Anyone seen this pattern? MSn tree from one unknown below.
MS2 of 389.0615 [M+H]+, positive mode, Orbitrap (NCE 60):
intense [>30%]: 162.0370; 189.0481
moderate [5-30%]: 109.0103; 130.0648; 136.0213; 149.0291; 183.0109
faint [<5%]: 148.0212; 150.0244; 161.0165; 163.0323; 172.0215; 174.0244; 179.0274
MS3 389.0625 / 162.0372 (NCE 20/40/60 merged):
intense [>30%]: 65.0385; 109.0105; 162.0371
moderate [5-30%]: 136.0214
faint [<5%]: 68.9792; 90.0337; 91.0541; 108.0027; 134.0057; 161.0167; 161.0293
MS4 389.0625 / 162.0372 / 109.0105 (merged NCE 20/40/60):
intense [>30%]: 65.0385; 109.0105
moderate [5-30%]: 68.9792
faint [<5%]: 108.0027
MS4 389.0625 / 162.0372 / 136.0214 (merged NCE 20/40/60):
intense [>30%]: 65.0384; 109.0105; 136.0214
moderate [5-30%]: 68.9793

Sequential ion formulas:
C18H17N2O4S2+, minus C9H9NO4S gives C9H8NS+, minus C3H3N gives C6H5S+
C18H17N2O4S2+, minus C9H9NO4S gives C9H8NS+, minus C2H2 gives C7H6NS+
FORMULA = C18H16N2O4S2
SMILES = CS(=O)(=O)c1cccc(C(=O)OC2CN(c3nc4ccccc4s3)C2)c1
